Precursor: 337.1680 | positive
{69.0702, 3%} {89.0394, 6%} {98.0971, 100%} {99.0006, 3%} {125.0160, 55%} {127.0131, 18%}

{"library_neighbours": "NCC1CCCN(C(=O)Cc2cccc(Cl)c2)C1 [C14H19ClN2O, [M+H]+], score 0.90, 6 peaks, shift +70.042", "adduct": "[M+H]+", "formula": "C18H25ClN2O2", "diagnostic_ions": "125.0160 = chlorobenzyl", "smiles": "O=C(Cc1ccc(Cl)cc1)N1CCC(CN2CCOCC2)CC1", "instrument": "Bruker timsTOF Pro 2", "collision_energy": "60 eV", "ccs": "173.2"}
